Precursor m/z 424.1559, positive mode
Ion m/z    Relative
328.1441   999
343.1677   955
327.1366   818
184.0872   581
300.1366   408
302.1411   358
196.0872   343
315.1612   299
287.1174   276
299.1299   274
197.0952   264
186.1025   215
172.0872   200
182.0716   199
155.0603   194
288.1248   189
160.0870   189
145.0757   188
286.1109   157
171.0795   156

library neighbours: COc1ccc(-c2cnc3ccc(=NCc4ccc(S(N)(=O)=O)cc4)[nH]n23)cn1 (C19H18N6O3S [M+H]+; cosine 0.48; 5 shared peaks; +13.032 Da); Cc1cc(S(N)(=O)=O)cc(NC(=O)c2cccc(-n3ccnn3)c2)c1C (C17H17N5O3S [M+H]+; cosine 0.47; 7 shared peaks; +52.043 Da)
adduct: [M+H]+
formula: C20H21N7O2S
fragments: 343.1677 C20H19N6+; 328.1441 C19H16N6+; 327.1366 C19H15N6+; 196.0872 C12H10N3+; 184.0872 C11H10N3+
groups: aniline nitrogen, sulfonamide, benzene ring, pyrazole, pyrimidine
smiles: Cc1ccc(Nc2nccc(N(C)c3ccc4c(C)[nH]nc4c3)n2)cc1S(N)(=O)=O
name: VEGFR-2-IN-6
instrument: Orbitrap ID-X
collision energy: NCE 60%
